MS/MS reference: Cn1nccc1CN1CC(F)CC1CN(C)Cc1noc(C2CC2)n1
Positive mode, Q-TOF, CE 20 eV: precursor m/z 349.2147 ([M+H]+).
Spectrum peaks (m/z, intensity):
196.1251 100 C10H15FN3+
349.2147 31 C17H26FN6O+
95.0613 11
239.1673 9 C12H20FN4+
219.1610 2 C12H19N4+
Collision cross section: 179.1
